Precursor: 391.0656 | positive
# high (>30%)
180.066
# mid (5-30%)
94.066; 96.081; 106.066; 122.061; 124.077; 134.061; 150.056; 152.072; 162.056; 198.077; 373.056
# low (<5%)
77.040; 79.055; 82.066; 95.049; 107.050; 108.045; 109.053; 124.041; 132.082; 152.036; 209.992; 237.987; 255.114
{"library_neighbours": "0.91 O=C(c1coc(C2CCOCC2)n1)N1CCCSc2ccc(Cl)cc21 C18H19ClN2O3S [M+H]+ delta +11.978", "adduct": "[M+H]+", "neutral_mass": "390.0579", "formula": "C18H19BrN2O3", "fragments": "373.056 C18H18BrN2O2+, 180.066 C9H10NO3+, 162.056 C9H8NO2+, 152.072 C8H10NO2+, 150.056 C8H8NO2+, 122.061 C7H8NO+, 106.066 C7H8N+, 94.066 C6H8N+", "smiles": "O=C(Nc1cc2c(cc1Br)CCC2)c1coc(C2CCOCC2)n1", "name": "N-(6-bromo-2,3-dihydro-1H-inden-5-yl)-2-(oxan-4-yl)-1,3-oxazole-4-carboxamide", "instrument": "Bruker timsTOF Pro 2", "collision_energy": "40 eV", "ccs": "187.6"}
